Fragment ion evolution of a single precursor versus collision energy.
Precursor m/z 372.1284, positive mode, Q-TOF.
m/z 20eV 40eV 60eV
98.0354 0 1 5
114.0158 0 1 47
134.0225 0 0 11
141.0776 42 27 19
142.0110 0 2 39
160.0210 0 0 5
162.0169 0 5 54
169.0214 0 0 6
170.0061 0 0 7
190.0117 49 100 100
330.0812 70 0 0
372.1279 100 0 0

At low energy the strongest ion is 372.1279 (C15H17F3N5O3+), but at high energy 190.0117 (C7H3F3NO2+) outgrows it.
ADDUCT: [M+H]+
FRAGMENTS: 330.0812 C12H11F3N5O3+; 190.0117 C7H3F3NO2+; 162.0169 C6H3F3NO+; 141.0776 C5H9N4O+
FORMULA: C15H16F3N5O3
SMILES: n1[nH]c(=O)n2c1CN(C(=O)c1ccc(C(F)(F)F)nc1OC(C)C)CC2
